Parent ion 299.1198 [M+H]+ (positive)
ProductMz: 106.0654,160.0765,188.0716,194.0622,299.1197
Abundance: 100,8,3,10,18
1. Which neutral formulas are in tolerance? C14H16F2N2O3 (-1.3 ppm), C17H15FN2O2 (+2.6 ppm), C9H14N8O4 (-4.3 ppm); 36 CHNOPSFCl formulas within 10 ppm
2. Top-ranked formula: C17H15FN2O2
3. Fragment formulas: 194.0622 C10H9FNO2+, 188.0716 C11H10NO2+, 106.0654 C7H8N+
4. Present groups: amide, lactam, benzene ring, aryl fluoride
5. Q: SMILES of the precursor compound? C1C(=O)N(c2ccccc2)CC1C(=O)Nc1ccc(F)cc1
6. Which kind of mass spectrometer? Bruker timsTOF Pro 2
7. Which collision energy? 20 eV
8. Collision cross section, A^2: 171.9
